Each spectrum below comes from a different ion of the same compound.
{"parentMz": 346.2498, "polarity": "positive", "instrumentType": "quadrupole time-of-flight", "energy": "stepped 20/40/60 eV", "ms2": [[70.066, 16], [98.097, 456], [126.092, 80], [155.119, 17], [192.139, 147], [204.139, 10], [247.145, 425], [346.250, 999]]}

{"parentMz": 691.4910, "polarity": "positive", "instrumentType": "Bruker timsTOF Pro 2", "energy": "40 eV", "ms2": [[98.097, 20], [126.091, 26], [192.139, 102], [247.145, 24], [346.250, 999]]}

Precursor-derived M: 345.2425 from 346.2498 as [M+H]+, 345.2419 from 691.4910 as [2M+H]+.
Q: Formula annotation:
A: C20H31N3O2
Q: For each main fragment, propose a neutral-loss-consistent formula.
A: from the [2M+H]+ precursor, 346.250 C20H32N3O2+; 192.139 C12H18NO+
Q: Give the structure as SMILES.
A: CCC1CCN(C(=O)NCc2ccc(OC3CCN(C)CC3)cc2)C1
Q: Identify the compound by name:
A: 3-ethyl-N-({4-[(1-methylpiperidin-4-yl)oxy]phenyl}methyl)pyrrolidine-1-carboxamide
